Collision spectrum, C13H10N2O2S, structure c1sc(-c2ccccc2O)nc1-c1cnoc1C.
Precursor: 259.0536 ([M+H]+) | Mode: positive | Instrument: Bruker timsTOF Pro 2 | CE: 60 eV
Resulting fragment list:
mz,intensity
68.9798,17
85.0108,17
91.0429,14
92.0497,29
102.0341,89
109.0111,65
120.0445,100
137.0063,50
CCS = 155.2
